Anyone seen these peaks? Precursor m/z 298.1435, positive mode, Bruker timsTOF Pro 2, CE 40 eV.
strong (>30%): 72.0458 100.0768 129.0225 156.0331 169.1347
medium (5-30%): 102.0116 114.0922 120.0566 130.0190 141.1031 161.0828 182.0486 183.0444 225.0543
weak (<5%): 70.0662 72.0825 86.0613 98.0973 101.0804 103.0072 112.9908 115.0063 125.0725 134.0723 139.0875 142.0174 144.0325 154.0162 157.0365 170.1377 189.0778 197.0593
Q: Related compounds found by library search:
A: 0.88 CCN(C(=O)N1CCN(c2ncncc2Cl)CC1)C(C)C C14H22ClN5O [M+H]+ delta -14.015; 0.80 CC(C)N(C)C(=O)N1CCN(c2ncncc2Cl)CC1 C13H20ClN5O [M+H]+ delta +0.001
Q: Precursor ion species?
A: [M+H]+
Q: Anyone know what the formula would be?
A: C13H20ClN5O
Q: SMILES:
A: CCN(CC)C(=O)N1CCN(c2ncncc2Cl)CC1
